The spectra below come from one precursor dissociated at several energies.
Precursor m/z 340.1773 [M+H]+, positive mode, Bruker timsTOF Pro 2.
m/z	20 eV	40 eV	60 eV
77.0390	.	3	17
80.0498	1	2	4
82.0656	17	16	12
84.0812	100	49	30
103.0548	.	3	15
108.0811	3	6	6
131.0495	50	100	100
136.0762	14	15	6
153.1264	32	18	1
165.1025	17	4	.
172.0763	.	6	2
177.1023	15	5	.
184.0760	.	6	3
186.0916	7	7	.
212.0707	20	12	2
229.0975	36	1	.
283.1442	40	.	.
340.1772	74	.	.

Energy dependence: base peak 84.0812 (C5H10N+) at low CE -> 131.0495 (C9H7O+) at high CE.
{"formula": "C18H21N5O2", "smiles": "c1cccc2cc(CNC(=O)c3nnn(C4CCNCC4)c3C)oc12"}
